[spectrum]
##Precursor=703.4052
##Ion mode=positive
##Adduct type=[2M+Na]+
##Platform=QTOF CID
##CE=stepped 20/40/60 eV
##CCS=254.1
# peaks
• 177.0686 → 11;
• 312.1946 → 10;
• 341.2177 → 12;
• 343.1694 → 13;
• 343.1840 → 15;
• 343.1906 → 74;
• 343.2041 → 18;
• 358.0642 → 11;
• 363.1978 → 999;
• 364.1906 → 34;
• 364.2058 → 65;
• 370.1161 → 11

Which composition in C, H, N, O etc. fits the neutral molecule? C17H26F2N4O
For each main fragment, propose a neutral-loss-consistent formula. 343.1906 C17H25FN4NaO+
Structural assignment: c1cnn(C)c1C1CCCCN1C(=O)NCC1CCC(F)(F)CC1
